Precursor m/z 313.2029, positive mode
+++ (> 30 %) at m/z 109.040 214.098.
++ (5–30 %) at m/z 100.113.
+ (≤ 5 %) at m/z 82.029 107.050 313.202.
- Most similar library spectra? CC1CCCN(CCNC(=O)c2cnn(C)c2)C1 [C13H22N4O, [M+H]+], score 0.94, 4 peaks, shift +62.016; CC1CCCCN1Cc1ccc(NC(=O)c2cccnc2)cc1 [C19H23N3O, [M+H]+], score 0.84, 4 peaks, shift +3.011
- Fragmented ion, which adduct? [M+H]+
- Formulas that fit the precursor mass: C18H24N4O (+2.0 ppm), C17H28O5 (+6.2 ppm), C13H30FN2O3P (-7.0 ppm); 20 CHNOPSFCl formulas within 10 ppm
- Which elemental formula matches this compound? C18H24N4O
- Best-matching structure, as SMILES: CC1CCCCN1Cc1ccc(NC(=O)c2cnn(C)c2)cc1
- Which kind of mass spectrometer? Bruker timsTOF Pro 2
- Which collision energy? stepped 20/40/60 eV
- Collision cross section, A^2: 185.8
